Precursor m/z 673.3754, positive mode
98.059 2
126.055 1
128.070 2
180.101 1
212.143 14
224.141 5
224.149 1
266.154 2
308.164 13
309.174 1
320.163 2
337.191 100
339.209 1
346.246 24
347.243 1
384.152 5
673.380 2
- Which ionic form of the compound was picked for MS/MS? [2M+H]+
- Uncharged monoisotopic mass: 336.1838
- Chemical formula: C21H24N2O2
- Which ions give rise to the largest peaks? 337.191 C21H25N2O2+, 308.164 C20H22NO2+, 212.143 C15H18N+
- Any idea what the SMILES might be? O=C1CCC(C(=O)N2CCC(c3cccc4ccccc34)CC2)CN1
- What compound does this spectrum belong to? 5-[4-(naphthalen-1-yl)piperidine-1-carbonyl]piperidin-2-one
- Instrument: Bruker timsTOF Pro 2
- Energy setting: 20/40/60 eV combined
- CCS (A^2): 257.9
